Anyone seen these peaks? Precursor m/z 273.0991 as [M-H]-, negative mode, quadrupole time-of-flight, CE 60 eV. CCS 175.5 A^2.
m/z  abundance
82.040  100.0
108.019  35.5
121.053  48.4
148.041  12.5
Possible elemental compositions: C13H14N4O3 (-0.8 ppm), C6H20ClN6O2P (-3.7 ppm), C13H19FO3S (+9.1 ppm); 27 CHNOPSFCl formulas within 10 ppm
Q: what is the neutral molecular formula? C13H14N4O3
Give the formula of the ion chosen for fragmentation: C13H13N4O3-
Assigned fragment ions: 148.041 C8H6NO2-; 108.019 C4H2N3O-; 82.040 C3H4N3-
2D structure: COc1ccc(C)cc1NC(=O)C(=O)Nc1cc[nH]n1
